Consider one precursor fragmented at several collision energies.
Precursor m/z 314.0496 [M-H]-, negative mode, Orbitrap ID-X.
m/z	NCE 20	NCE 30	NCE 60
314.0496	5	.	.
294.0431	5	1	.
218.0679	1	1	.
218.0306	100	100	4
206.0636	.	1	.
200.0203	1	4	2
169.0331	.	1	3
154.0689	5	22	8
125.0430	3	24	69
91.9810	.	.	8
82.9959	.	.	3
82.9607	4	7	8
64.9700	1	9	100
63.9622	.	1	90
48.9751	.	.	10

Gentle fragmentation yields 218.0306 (C8H12NO2S2-) as the main ion, while stronger fragmentation makes 64.9700 (HO2S-) the main ion.
{"fragments": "218.0306 C8H12NO2S2-, 125.0430 C7H9S-, 64.9700 HO2S-, 63.9622 O2S-", "formula": "C11H16F3NO2S2", "smiles": "CC(C)(CNS(=O)(=O)CCC(F)(F)F)c1ccsc1"}
